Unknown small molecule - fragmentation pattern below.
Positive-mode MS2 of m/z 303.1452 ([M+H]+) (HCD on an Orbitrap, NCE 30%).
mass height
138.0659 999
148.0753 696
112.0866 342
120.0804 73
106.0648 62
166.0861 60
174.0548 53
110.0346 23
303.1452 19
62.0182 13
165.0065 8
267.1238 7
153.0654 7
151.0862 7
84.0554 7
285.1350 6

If [M+H]+ is correct, the neutral compound is 303.1452 - 1.0073 = 302.1379 Da.
16 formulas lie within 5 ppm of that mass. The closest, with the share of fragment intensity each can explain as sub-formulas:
C15H18N4O3 +0.1 ppm, 99%
C10H19ClN8O +2.9 ppm, 98%
C9H19N8O2P +3.5 ppm, 99%
C12H19FN4O4 -3.7 ppm, 97%
Equal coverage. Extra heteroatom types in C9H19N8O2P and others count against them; C15H18N4O3 stands (+0.1 ppm, RDBE 9).
Given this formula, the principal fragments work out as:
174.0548 C10H8NO2+, loss of C5H11N3O
166.0861 C9H12NO2+, loss of C6H7N3O
148.0753 C9H10NO+, loss of C6H9N3O2
138.0659 C6H8N3O+, loss of C9H11NO2
120.0804 C8H10N+, loss of C7H9N3O3
112.0866 C5H10N3+, loss of C10H9NO3
106.0648 C7H8N+, loss of C8H11N3O3
Fragment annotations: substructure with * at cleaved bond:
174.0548 *C(=O)CCc1cccc(NC(*)=O)c1
166.0861 *Nc1cccc(CCC(=O)O)c1
138.0659 *C(=O)Nc1ccn(CC)n1
120.0804 *CCc1cccc(N*)c1
With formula C15H18N4O3, the structure that explains the spectrum is CCn1ccc(NC(=O)Nc2cccc(CCC(=O)O)c2)n1.
